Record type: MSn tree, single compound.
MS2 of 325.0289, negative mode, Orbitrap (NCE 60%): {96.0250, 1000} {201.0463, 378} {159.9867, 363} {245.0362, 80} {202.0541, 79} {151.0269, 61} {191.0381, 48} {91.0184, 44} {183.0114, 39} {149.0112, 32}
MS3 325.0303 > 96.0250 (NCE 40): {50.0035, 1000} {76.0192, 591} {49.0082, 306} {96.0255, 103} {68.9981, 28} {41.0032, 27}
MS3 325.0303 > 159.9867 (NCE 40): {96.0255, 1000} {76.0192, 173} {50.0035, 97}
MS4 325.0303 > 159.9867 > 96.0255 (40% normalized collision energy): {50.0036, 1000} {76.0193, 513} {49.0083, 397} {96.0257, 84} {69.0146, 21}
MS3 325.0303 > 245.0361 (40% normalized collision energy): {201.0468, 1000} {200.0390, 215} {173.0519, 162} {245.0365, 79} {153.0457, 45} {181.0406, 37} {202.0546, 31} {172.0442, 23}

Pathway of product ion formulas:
C13H10FN2O5S- -(C8H7NO5S)-> C5H3FN-
Question: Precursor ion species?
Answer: [M-H]-
Question: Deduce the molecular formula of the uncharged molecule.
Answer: C13H11FN2O5S
Question: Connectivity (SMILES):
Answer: COc1ccc(C(=O)O)cc1NS(=O)(=O)c1cncc(F)c1
